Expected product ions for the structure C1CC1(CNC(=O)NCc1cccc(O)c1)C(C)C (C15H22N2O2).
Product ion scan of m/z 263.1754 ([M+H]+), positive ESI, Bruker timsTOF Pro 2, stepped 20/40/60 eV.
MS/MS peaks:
Mass	intensity
72.081	13.9
77.039	34.4
79.054	10.3
91.055	2.2
97.102	10.4
107.050	99.9
114.128	100.0
136.052	5.6
144.044	3.4
151.077	6.7
167.081	27.9
179.082	12.9
263.176	83.7
